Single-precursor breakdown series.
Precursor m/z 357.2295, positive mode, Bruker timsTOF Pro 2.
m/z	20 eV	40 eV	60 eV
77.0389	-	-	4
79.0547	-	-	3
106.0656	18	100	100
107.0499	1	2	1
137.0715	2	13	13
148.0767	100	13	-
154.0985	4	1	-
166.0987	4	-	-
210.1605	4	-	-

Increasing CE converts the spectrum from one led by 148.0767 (C9H10NO+) to one led by 106.0656 (C7H8N+).
Q: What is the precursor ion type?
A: [M+H]+
Q: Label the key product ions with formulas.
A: 148.0767 C9H10NO+, 137.0715 C7H9N2O+, 106.0656 C7H8N+
Q: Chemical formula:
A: C20H28N4O2
Q: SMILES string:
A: C(=O)(NCc1ccc(NC(C)=O)cc1)c1cc(C(C)C)n(C(C)(C)C)n1
Q: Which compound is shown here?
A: 1-tert-butyl-N-[(4-acetamidophenyl)methyl]-5-(propan-2-yl)-1H-pyrazole-3-carboxamide
